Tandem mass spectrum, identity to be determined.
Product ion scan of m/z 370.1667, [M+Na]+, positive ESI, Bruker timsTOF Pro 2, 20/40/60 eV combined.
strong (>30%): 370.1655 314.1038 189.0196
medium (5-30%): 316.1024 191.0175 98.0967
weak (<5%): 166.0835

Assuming [M+Na]+, what neutral mass results? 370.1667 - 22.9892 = 347.1775 Da.
Searched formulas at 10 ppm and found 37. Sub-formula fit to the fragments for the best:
C17H25N5OS -1.4 ppm, 94%
C14H23F2N5O3 +1.7 ppm, 96%
C16H29NO5S +2.4 ppm, 94%
Tie-break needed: C16H29NO5S = C14H23F2N5O3 on fragment coverage. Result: C16H29NO5S (+2.4 ppm, RDBE 3).
Consistent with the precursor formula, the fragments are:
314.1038 C12H21NNaO5S+, loss of butene (C4H8)
98.0967 C6H12N+, loss of C10H17NaO5S
Substructure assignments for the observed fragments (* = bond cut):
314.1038 *OC(=O)C1CCCC(C)N1C(=O)CS(=O)(=O)C(C)C
98.0967 *C1CCCC(C)N1*
Compound: rac-tert-butyl (2R,6R)-6-methyl-1-[2-(propane-2-sulfonyl)acetyl]piperidine-2-carboxylate. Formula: C16H29NO5S. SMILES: CC1CCCC(C(=O)OC(C)(C)C)N1C(=O)CS(=O)(=O)C(C)C.
